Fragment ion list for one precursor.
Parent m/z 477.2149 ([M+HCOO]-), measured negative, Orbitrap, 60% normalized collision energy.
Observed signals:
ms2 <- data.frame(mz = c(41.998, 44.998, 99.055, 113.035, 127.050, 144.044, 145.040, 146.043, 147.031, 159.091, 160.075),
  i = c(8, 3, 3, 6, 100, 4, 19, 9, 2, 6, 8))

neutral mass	432.2161
precursor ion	C26H29N4O5-
fragments	41.998 CNO-
diagnostic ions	41.998 = cyanate
formula	C25H28N4O3
rdbe	14
groups	amide, methoxy, benzene ring, indole
smiles	CCC(NC(=O)c1cc2cc(OC)ccc2n1C)C(=O)NCCc1c[nH]c2ccccc12
